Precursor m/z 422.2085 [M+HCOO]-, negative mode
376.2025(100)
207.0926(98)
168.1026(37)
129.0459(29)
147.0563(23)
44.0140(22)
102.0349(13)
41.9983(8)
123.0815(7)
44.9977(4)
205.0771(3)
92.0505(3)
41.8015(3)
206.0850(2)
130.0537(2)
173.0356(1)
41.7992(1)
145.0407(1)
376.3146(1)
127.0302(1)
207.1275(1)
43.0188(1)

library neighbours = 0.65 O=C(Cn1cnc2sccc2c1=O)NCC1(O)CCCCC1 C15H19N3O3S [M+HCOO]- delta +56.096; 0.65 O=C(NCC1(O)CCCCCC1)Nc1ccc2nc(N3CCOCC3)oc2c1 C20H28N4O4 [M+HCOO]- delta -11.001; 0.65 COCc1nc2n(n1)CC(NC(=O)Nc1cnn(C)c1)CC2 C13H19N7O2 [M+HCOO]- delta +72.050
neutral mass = 377.2103
formula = C23H27N3O2
diagnostic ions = 41.9983 = cyanate
smiles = O=C(NC1CCCCCC1CO)C(c1ccccc1)n1cnc2ccccc21
instrument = Orbitrap ID-X, MSn scans merged into one pseudo-MS2
collision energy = NCE 15/20/40/60 merged
